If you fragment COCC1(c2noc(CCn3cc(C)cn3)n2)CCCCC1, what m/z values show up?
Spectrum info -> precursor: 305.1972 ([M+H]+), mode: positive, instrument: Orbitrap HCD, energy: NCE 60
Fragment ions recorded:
<m_z>55.018 67.054 83.060 93.070 95.085 120.081 137.107 169.134</m_z>
<i>59 38 24 40 92 29 87 100</i>
<assignment>"C3H3O+" "C5H7+" "C4H7N2+" "C7H9+" "C7H11+" "" "C8H13N2+" "C9H17N2O+"</assignment>
